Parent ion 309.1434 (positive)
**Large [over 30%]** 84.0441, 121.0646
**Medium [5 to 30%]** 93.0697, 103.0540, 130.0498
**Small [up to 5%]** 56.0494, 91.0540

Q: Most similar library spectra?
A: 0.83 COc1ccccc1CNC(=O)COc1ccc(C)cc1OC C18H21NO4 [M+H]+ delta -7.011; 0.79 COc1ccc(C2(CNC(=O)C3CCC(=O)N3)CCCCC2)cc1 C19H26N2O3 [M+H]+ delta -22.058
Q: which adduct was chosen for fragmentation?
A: [M+H]+
Q: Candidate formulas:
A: C10H21ClN6O3 (-0.8 ppm), C13H22F2N2O2S (-2.9 ppm), C15H20N2O5 (-3.6 ppm); 14 CHNOPSFCl formulas within 5 ppm
Q: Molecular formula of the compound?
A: C15H20N2O5
Q: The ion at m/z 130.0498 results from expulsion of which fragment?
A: C10H13NO2
Q: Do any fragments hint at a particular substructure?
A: 91.0540 = benzyl/tropylium
Q: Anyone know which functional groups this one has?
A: carboxylic acid; amide; phenol; benzene ring
Q: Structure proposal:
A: O=C(C)NC(CCC(=O)O)C(=O)NCCc1ccc(O)cc1
Q: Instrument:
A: Orbitrap ID-X
Q: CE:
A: 60% (normalized)
